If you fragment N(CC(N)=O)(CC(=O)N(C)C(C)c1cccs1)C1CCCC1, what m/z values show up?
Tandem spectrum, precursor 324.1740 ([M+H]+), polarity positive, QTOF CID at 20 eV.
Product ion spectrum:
m_z 101.0715 int 16 ion C4H9N2O+
m_z 111.0266 int 80 ion C6H7S+
m_z 146.0933 int 14 ion C5H12N3O2+
m_z 155.1188 int 14 ion C8H15N2O+
m_z 169.1343 int 65 ion C9H17N2O+
m_z 214.1558 int 100 ion C10H20N3O2+
m_z 324.1750 int 6 ion C16H26N3O2S+
